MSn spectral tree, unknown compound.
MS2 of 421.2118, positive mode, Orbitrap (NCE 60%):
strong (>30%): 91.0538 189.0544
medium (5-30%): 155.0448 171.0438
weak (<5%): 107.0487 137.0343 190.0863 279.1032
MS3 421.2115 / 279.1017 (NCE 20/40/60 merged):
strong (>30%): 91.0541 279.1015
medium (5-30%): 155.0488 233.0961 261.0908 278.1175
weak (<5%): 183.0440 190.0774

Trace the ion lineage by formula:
C25H29N2O4+, minus C7H14N2O gives C18H15O3+
ADDUCT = [M+H]+
FORMULA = C25H28N2O4
SMILES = CC1=C(C(=O)OC2CCCC2C)C(c2ccccc2OCc2ccccc2)NC(=O)N1
NAME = 2-methylcyclopentyl 4-[2-(benzyloxy)phenyl]-6-methyl-2-oxo-1,2,3,4-tetrahydropyrimidine-5-carboxylate
